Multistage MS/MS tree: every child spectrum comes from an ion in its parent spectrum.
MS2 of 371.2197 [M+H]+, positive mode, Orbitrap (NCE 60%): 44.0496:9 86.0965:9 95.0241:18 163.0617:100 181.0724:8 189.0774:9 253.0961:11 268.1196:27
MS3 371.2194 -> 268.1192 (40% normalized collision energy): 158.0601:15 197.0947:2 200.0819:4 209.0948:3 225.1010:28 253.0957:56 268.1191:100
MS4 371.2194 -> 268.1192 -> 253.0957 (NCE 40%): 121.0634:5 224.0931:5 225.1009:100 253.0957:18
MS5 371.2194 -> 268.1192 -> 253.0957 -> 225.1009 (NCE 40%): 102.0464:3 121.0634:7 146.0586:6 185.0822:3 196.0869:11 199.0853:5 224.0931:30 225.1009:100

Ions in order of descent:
C19H27N6O2+ -(C5H13NO)-> C14H14N5O+ -(CH3)-> C13H11N5O+ -(CO)-> C12H11N5+
1. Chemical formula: C19H26N6O2
2. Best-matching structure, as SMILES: N1(c2ncc(C(=O)Nc3ccc(OC)cc3)c(N)n2)CCN(C(C)C)CC1
